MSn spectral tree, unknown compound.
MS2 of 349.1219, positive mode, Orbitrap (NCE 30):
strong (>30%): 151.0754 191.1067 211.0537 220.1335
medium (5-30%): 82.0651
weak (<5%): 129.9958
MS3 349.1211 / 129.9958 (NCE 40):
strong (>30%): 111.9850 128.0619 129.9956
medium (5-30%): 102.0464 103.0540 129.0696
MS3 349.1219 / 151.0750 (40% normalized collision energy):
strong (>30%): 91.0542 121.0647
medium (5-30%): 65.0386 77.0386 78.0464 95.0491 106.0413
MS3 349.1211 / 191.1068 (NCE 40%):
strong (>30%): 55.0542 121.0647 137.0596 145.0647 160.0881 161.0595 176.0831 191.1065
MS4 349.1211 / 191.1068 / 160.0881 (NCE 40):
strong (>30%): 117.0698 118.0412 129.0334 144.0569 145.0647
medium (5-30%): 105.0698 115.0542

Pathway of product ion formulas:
C17H21N2O4S+, minus C13H17NO2 gives C4H4NO2S+
C17H21N2O4S+, minus C8H10N2O2S gives C9H11O2+
C17H21N2O4S+, minus C5H6N2O2S gives C12H15O2+, minus CH3O gives C11H12O+
Adduct	[M+H]+
Formula	C17H20N2O4S
Smiles	COc1ccc(C2CCCN2Cc2nc(C(=O)O)cs2)c(OC)c1
